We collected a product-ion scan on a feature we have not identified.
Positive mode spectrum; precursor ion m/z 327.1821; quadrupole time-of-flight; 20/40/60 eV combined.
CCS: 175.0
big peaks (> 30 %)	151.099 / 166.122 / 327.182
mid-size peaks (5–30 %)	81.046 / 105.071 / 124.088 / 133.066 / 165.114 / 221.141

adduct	[M+H]+
formula	C18H22N4O2
smiles	CN(Cc1ccnc(N(C)C)n1)C(=O)C1CCc2ccccc2O1
